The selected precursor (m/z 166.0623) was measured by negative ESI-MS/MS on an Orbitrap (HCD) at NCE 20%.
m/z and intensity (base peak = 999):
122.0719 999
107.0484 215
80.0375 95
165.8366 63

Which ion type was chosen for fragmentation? [M-H]-. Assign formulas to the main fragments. 122.0719 C6H8N3-; 107.0484 C5H5N3-; 80.0375 C4H4N2-. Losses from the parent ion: CO2 (carbon dioxide) to 122.0719. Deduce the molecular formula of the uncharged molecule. C7H9N3O2. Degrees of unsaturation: 5. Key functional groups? carboxylic acid; secondary amine; imidazole. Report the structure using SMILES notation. O=C(O)C1Cc2nc[nH]c2CN1. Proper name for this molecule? Spinacine.
